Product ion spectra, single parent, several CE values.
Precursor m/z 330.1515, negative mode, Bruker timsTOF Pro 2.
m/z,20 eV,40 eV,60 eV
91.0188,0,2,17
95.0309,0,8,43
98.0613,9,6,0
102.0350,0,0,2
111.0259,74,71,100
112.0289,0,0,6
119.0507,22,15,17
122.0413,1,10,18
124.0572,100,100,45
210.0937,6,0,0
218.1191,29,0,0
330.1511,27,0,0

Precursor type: [M-H]-
For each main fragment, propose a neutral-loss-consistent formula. 218.1191 C13H16NO2-, 119.0507 C8H7O-, 111.0259 C6H4FO-, 95.0309 C6H4F-, 91.0188 C6H3O-
What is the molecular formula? C19H22FNO3
2D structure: C(Cc1ccccc1O)N(C)C(=O)C(C)(C)Oc1ccc(F)cc1
